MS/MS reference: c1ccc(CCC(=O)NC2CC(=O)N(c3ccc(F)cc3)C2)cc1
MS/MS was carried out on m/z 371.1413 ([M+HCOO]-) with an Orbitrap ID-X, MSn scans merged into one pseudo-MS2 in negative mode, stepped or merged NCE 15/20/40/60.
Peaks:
strong (>30%): 41.998 44.998 148.077 176.052 325.135
medium (5-30%): 126.035 131.050 146.041
